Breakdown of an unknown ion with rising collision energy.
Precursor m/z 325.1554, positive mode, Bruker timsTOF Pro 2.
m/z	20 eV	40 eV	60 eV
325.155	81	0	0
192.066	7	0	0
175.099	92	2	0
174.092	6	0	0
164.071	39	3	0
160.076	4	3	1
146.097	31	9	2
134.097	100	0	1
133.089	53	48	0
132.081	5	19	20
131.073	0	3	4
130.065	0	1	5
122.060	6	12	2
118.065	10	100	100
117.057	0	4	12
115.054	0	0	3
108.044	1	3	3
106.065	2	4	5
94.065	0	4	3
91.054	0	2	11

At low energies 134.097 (C9H12N+) dominates the spectrum; 118.065 (C8H8N+) does so at high energies.
adduct: [M+H]+
fragments: 175.099 C11H13NO+; 164.071 C9H10NO2+; 146.097 C10H12N+; 134.097 C9H12N+; 133.089 C9H11N+; 132.081 C9H10N+; 122.060 C7H8NO+; 118.065 C8H8N+
formula: C19H20N2O3
smiles: CC(=O)Nc1ccc(OCC(=O)N2c3ccccc3CC2C)cc1
